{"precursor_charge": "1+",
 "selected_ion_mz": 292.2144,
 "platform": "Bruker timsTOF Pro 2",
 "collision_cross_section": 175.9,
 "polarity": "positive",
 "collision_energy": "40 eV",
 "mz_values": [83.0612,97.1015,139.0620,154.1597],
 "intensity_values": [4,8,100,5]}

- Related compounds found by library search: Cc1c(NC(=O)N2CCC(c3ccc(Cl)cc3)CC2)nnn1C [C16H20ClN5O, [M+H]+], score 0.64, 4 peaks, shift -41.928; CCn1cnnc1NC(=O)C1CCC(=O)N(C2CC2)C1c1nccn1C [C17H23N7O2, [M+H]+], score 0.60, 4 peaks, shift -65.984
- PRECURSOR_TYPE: [M+H]+
- If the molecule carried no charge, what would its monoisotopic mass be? 291.2059
- Candidate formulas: C12H26FN5O2 (+0.2 ppm), C13H30N3O2P (-1.5 ppm), C15H25N5O (+4.2 ppm), C15H33NS2 (+5.8 ppm), C12H29N5OS (-7.4 ppm); 7 CHNOPSFCl formulas within 10 ppm
- MolecularFormula: C15H25N5O
- Annotate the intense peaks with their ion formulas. 154.1597 C10H20N+; 139.0620 C5H7N4O+; 97.1015 C7H13+
- Molecular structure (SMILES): Cc1c(NC(=O)N(CC2CCCCC2)C2CC2)nnn1C
